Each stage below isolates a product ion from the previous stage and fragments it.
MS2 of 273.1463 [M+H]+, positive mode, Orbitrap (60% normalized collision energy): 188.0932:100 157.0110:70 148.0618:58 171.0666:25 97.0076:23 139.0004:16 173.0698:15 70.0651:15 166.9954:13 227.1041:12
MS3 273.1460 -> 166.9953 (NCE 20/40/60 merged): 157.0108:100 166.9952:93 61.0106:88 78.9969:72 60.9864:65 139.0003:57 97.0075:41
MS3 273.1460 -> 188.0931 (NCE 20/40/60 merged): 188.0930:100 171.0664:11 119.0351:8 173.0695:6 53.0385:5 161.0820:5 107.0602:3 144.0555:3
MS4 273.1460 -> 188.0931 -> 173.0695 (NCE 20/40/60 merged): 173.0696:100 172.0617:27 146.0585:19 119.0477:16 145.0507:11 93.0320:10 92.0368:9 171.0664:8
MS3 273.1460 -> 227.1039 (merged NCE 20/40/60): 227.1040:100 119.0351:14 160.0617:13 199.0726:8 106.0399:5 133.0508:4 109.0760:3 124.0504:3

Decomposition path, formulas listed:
C13H17N6O+ -(C4H7NO)-> C9H10N5+ -(CH3)-> C8H7N5+
C13H17N6O+ -(C2H6O)-> C11H11N6+
1. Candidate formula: C13H16N6O
2. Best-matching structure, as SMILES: O=C1CCCN1C1CCN(c2ncnc3nc[nH]c23)C1
